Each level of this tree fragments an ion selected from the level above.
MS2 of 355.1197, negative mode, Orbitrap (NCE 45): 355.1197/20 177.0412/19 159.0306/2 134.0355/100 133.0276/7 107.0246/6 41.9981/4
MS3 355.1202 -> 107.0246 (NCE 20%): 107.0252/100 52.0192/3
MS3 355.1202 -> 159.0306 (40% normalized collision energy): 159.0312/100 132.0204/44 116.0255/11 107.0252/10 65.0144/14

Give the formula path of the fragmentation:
C21H15N4O2- -(C14H12O)-> C7H3N4O-
Adduct	[M-H]-
Formula	C21H16N4O2
Smiles	O=C(c1ccc2[nH]c(=O)[nH]c2n1)N1Cc2ccccc2-c2ccccc2C1
